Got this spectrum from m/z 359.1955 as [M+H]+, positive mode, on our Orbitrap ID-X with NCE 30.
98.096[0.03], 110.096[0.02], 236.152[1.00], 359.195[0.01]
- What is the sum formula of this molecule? C20H26N2O4
- Annotate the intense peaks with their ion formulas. 236.152 C13H20N2O2+
- Which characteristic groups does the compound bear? amide; methoxy; tertiary amine; benzene ring; piperidine; furan
- Inferred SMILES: COc1ccccc1OCc1ccc(C(=O)NCC2CCCN(C)C2)o1
